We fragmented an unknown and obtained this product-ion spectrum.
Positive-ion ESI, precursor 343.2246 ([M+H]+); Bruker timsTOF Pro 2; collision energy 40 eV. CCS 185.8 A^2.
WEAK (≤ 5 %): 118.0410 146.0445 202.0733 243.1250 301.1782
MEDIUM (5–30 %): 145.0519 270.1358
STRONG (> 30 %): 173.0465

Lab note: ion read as [M+H]+, so M = 343.2246 - 1.0073 = 342.2173 Da.
Formula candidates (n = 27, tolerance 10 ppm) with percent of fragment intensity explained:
C10H28ClFN10 +0.7 ppm, 79%
C18H26N6O +1.5 ppm, 98%
C14H31FN2O6 +2.1 ppm, 79%
C18H34N2S2 +2.9 ppm, 79%
In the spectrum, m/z 145.0519 is attributed to C7H5N4+ from C18H26N6O, which C18H34N2S2 cannot reproduce.
Looks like C18H26N6O is the answer: fragments fit, +1.5 ppm, RDBE 9.
Interpreting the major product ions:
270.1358 C14H16N5O+, loss of C4H11N
173.0465 C8H5N4O+, loss of C10H22N2
145.0519 C7H5N4+, loss of C11H22N2O
Final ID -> n1cnn(-c2cc(C(=O)N3CCC(CN(C)C(C)C)CC3)ccn2)c1 | C18H26N6O
